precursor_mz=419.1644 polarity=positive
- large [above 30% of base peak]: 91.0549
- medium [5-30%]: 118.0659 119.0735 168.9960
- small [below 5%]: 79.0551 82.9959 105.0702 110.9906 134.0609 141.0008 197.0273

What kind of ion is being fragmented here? [M+H]+. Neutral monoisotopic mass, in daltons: 418.1562. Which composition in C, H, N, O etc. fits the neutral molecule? C21H26N2O5S. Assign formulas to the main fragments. 197.0273 C9H9O3S+, 168.9960 C7H5O3S+, 119.0735 C8H9N+, 118.0659 C8H8N+, 91.0549 C7H7+. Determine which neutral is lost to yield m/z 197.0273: C12H18N2O2. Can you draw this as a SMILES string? O=S(=O)(NCc1ccc(CN2CCC(O)C2)cc1)c1cccc2c1OCCCO2. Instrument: Bruker timsTOF Pro 2. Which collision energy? 60 eV. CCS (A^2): 192.2.
